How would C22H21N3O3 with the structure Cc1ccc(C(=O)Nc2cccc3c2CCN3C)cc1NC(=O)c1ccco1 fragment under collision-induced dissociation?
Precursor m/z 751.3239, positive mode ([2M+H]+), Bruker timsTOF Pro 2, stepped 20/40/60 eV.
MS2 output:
strong:
376.166 [C22H22N3O3+]
medium:
228.066 [C13H10NO3+]
weak:
134.061 [C8H8NO+] 150.092
CCS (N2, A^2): 275.2
